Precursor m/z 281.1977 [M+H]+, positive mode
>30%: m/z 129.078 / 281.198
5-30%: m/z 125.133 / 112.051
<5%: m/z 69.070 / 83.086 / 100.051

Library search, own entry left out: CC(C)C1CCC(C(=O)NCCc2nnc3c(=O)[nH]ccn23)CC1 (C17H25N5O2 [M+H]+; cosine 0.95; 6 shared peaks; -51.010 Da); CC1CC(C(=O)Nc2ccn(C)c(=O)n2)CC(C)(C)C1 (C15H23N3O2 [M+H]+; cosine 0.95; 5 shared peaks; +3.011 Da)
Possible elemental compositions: C14H24N4O2 (+1.8 ppm), C11H25FN4O3 (-2.3 ppm), C12H29N2O3P (-4.1 ppm), C13H29ClN2O2 (-4.8 ppm); 6 CHNOPSFCl formulas within 10 ppm
Candidate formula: C14H24N4O2
Identify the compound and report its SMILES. CC1CC(C(=O)NCc2n[nH]c(=O)n2C)CC(C)(C)C1
Which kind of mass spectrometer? Bruker timsTOF Pro 2
Energy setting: 20 eV
CCS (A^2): 176.7
